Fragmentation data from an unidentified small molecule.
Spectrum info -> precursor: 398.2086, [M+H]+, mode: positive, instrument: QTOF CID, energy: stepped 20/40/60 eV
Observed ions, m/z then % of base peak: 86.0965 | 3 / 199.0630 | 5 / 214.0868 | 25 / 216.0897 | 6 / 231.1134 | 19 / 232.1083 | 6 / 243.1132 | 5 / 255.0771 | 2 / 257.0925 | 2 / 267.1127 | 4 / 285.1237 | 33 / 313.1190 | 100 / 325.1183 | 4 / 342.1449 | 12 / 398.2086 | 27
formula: C22H27N3O4
smiles: COc1cc(OC)cc(-c2cccc(NC(=O)C3CC(=O)N(C(C)(C)C)C3)n2)c1
